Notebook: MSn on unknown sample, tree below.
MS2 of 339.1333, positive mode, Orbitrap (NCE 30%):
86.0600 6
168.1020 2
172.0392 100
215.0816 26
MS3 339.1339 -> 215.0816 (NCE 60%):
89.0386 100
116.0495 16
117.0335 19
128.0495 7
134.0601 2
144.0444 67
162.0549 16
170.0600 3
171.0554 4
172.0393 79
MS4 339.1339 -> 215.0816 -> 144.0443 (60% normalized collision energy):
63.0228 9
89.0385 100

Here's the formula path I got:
C19H19N2O4+ -(C7H8O2)-> C12H11N2O2+ -(C3H5NO)-> C9H6NO+
Precursor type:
[M+H]+
Which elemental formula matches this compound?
C19H18N2O4
Structure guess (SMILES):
Cc1ccc(C2COCCN2C(=O)c2c[nH]c(=O)c3ccccc23)o1
